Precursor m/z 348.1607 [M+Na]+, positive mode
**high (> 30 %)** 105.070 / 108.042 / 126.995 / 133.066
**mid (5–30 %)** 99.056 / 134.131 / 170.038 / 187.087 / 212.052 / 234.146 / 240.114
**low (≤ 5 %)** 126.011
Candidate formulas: C15H21F2N5O (+0.2 ppm), C17H27NO3S (+1.0 ppm), C10H27N7OS2 (-1.1 ppm), C14H28FNO4S (-2.5 ppm), C11H28N5O2PS (+4.1 ppm); 25 CHNOPSFCl formulas within 10 ppm. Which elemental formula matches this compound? C17H27NO3S. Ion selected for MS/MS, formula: C17H27NNaO3S+. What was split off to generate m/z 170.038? C11H16NO. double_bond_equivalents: 5. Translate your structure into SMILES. Cc1cccc(CS(=O)(=O)N2CCC(OCC(C)C)CC2)c1. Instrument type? Bruker timsTOF Pro 2. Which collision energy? 40 eV. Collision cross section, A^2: 184.3.
